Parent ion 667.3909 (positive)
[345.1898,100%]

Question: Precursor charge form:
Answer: [2M+Na]+
Question: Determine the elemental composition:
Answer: C16H26N4O3
Question: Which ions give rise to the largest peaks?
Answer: 345.1898 C16H26N4NaO3+
Question: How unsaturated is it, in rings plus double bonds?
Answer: 6
Question: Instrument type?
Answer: Bruker timsTOF Pro 2
Question: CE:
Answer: 40 eV
Question: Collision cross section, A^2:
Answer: 237.9
